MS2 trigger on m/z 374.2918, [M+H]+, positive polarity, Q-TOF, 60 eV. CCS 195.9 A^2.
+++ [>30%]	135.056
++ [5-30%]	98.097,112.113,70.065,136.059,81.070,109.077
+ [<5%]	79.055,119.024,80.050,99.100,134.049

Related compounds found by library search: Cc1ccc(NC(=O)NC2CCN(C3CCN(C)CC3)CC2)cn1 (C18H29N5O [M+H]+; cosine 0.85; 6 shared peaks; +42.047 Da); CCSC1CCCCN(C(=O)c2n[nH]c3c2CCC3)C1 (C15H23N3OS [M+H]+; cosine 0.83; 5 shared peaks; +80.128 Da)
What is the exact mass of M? 373.2842
Chemical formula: C21H35N5O
Assign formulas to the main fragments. 135.056 C7H7N2O+, 112.113 C7H14N+, 98.097 C6H12N+, 81.070 C6H9+, 70.065 C4H8N+
Top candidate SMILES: Cc1cc(NC(=O)N(C)C2CCCCC2N(C)C2CCN(C)CC2)ccn1
